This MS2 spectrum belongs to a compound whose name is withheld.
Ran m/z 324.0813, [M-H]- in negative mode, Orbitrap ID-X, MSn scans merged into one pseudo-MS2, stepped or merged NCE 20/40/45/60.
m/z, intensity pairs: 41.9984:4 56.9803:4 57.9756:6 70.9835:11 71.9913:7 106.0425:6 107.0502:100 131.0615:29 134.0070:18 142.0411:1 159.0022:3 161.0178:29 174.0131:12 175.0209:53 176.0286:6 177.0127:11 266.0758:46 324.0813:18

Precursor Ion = C17H14N3O2S-
Diagnostic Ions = 41.9984 = cyanate
Formula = C17H15N3O2S
Rdbe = 12
Smiles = Cc1ccccc1OCC(=O)Nc1nc(-c2ccncc2)cs1
